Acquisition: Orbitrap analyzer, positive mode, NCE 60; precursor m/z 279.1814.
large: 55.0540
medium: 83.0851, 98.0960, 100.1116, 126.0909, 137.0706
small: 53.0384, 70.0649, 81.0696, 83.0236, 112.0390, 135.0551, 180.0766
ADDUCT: [M+H]+
NEUTRAL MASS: 278.1743
FORMULA: C14H22N4O2
PRECURSOR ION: C14H23N4O2+
RDBE: 6
SMILES: Cc1nnc(C2CC(NC(=O)N3CCCCCC3)C2)o1
